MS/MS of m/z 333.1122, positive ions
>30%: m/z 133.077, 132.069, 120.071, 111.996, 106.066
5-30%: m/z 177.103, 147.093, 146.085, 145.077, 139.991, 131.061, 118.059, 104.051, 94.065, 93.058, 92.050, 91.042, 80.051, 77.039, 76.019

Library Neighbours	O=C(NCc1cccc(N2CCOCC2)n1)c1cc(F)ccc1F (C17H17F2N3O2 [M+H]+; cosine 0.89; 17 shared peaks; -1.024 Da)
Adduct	[M+H]+
Neutral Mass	332.1040
Candidate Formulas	C16H17ClN4O2 (+2.8 ppm), C14H13F5N4 (-3.4 ppm), C9H13F5N6O2 (+8.8 ppm), C21H17ClN2 (-9.3 ppm); 82 CHNOPSFCl formulas within 10 ppm
Formula	C16H17ClN4O2
Fragments	139.991 C6H3ClNO+, 133.077 C8H9N2+, 132.069 C8H8N2+, 111.996 C5H3ClN+, 93.058 C6H7N+, 92.050 C6H6N+, 91.042 C6H5N+, 76.019 C5H2N+
Smiles	O=C(NCc1cccc(N2CCOCC2)n1)c1cncc(Cl)c1
Name	5-chloro-N-{[6-(morpholin-4-yl)pyridin-2-yl]methyl}pyridine-3-carboxamide
Instrument	Bruker timsTOF Pro 2
Collision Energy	60 eV
Ccs	179.3
